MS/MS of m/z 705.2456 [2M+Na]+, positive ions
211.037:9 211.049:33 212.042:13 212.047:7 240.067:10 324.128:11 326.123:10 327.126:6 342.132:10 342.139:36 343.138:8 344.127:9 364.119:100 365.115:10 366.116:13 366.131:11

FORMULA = C16H23NO5S
FRAGMENTS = 364.119 C16H23NNaO5S+
NAME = 2-[(2,2-dimethyl-2,3-dihydro-1-benzofuran-5-sulfonamido)methyl]-3-methylbutanoic acid
SMILES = CC(C)C(CNS(=O)(=O)c1ccc2c(c1)CC(C)(C)O2)C(=O)O
INSTRUMENT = Bruker timsTOF Pro 2
COLLISION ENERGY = 40 eV
